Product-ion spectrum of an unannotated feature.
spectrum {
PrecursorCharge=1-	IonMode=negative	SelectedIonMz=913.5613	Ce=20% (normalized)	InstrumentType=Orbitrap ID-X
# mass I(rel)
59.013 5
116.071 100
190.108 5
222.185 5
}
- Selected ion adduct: [M+HCOO]-
- Parent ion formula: C47H81N2O15-
- Key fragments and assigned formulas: 190.108 C8H16NO4-, 116.071 C5H10NO2-, 59.013 C2H3O2-
- The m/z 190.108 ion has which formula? C8H16NO4-
- Write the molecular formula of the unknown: C46H80N2O13
- Assigned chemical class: Organooxygen compounds / Carbohydrates and carbohydrate conjugates
- Structural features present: lactone, ketone, alcohol, methoxy, tertiary amine, piperidine
- Structure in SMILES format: CCC1OC(=O)CC(O)C(C)C(OC2OC(C)C(O)C(N(C)C)C2O)C(CCN2CC(C)CC(C)C2)CC(C)C(=O)C=CC(C)=CC1COC1OC(C)C(O)C(OC)C1OC
- Chemical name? Tilmicosin
